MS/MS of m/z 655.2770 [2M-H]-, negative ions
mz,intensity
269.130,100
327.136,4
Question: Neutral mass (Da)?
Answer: 328.1423
Question: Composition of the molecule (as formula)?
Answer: C18H20N2O4
Question: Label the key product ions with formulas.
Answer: 327.136 C18H19N2O4-, 269.130 C16H17N2O2-
Question: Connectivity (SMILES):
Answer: C(Oc1c(C)cc(C(=O)NC(C)c2cccnc2)cc1C)C(=O)O
Question: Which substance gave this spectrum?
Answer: 2-(2,6-dimethyl-4-{[1-(pyridin-3-yl)ethyl]carbamoyl}phenoxy)acetic acid
Question: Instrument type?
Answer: Bruker timsTOF Pro 2
Question: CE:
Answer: 40 eV
Question: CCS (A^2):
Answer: 244.7
